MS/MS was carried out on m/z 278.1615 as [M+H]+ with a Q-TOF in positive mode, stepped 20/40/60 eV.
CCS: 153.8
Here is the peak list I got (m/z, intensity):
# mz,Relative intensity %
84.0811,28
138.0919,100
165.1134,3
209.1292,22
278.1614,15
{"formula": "C13H19N5O2", "fragments": "209.1292 C11H17N2O2+, 138.0919 C8H12NO+, 84.0811 C5H10N+", "name": "1-{3-[(2S)-2-[(1H-1,2,3-triazol-1-yl)methyl]pyrrolidine-1-carbonyl]azetidin-1-yl}ethan-1-one", "smiles": "CC(=O)N1CC(C(=O)N2CCCC2Cn2ccnn2)C1"}
